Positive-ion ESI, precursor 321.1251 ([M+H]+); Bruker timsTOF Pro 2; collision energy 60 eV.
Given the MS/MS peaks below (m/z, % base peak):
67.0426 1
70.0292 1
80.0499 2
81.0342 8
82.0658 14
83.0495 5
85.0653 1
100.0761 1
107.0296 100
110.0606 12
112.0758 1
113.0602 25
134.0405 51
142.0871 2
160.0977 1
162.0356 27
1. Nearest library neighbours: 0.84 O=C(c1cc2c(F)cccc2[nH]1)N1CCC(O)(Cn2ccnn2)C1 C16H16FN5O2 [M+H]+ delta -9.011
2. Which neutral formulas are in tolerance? C9H23ClFN4O3P (-0.7 ppm), C16H17FN2O4 (+1.8 ppm), C16H20ClF3O (+7.3 ppm), C11H20N4O5S (+7.4 ppm); 57 CHNOPSFCl formulas within 10 ppm
3. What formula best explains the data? C16H17FN2O4
4. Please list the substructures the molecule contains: ester; amide; alcohol; methoxy; benzene ring; indole; piperidine
5. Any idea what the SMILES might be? COC(=O)C1(O)CCN(C(=O)c2cc3cc(F)ccc3[nH]2)CC1
